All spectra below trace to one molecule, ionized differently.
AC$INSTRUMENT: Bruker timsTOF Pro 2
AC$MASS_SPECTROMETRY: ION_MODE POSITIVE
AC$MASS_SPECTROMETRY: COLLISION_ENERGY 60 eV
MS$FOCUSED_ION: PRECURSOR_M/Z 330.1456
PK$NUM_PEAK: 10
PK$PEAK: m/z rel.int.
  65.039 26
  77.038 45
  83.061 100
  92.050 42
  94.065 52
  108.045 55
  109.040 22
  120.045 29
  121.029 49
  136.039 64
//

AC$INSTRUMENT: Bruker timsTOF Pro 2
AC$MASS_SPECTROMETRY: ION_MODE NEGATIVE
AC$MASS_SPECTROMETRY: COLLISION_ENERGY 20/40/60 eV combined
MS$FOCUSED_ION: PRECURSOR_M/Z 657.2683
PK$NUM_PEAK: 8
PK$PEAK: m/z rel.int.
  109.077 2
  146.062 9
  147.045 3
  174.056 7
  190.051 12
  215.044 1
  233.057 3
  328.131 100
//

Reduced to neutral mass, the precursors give 329.1383 from 330.1456 as [M+H]+; 329.1378 from 657.2683 as [2M-H]-.
What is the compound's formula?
C17H19N3O4
Annotate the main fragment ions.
from the [M+H]+ precursor, 136.039 C7H6NO2+; 121.029 C7H5O2+; 108.045 C6H6NO+; 94.065 C6H8N+; 83.061 C4H7N2+
Resolved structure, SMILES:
O=C(CCc1nc(C2CCCC2)no1)Nc1ccc(C(=O)O)cc1
